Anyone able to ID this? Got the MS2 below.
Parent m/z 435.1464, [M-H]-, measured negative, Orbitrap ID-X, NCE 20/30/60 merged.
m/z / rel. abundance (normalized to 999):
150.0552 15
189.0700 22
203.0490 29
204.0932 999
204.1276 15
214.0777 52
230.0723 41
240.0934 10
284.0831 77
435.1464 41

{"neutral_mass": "436.1547", "precursor_ion": "C23H20FN4O4-", "fragments": "214.0777 C12H9FN3-", "formula": "C23H21FN4O4", "rdbe": "15", "groups": "ester, amide, lactam, methoxy, benzene ring, pyrazole, aryl fluoride", "smiles": "CCc1c(-c2ccc(F)cc2)nn2c1NC(=O)C2CC(=O)Nc1ccccc1C(=O)OC"}
